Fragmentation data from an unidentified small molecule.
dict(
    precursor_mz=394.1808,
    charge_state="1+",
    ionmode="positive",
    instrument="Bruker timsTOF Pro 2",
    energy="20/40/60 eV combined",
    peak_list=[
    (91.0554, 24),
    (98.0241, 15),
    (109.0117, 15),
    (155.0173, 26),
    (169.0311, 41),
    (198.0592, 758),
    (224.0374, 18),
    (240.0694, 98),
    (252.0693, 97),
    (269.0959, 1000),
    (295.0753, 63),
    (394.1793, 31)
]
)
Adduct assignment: [M+H]+. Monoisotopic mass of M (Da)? 393.1722. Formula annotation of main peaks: 269.0959 C12H17N2O3S+, 240.0694 C11H14NO3S+, 198.0592 C9H12NO2S+. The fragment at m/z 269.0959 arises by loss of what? C7H11NO. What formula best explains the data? C19H27N3O4S. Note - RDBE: 8. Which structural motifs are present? amide, sulfone, urea, benzene ring. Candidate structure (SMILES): O=C(NCCC(=O)N1CCS(=O)(=O)c2ccccc2C1)NC1CCCCC1.
